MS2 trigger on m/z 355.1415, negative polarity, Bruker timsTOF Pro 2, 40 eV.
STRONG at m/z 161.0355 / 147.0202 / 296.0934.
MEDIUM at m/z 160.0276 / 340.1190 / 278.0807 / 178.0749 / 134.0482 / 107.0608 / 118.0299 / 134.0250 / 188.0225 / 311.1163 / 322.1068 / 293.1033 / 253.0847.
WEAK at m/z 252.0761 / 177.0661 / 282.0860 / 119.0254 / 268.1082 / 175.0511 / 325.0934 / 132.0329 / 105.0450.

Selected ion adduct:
[M-H]-
Give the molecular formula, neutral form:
C18H20N4O4
Propose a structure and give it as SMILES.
COc1ccc2c(c1)N(C(=O)c1n[nH]c3c1CC(C)OC3C)CC(=O)N2
